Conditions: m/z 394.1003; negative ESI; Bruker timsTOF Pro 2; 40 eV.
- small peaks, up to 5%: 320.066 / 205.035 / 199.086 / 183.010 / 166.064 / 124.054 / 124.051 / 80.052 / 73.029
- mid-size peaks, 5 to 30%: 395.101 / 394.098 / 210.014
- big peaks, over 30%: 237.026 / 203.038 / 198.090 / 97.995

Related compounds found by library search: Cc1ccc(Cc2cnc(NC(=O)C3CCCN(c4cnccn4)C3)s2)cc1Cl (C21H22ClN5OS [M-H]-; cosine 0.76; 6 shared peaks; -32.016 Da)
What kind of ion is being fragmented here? [M-H]-
Monoisotopic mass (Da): 395.1070
Formula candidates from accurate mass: C18H22ClN3O3S (+1.4 ppm), C15H21Cl2F2N5O (-3.9 ppm), C12H22F4N3O3PS (+5.1 ppm), C13H18N9O2PS (+8.6 ppm); 166 CHNOPSFCl formulas within 10 ppm
Which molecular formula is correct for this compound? C18H22ClN3O3S
Which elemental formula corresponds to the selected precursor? C18H21ClN3O3S-
Note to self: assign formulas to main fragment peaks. 237.026 C11H10ClN2S-, 210.014 C10H9ClNS-, 97.995 C3H2N2S-
Structure, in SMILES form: COCC1CN(C(=O)Nc2ncc(Cc3ccc(C)c(Cl)c3)s2)CCO1
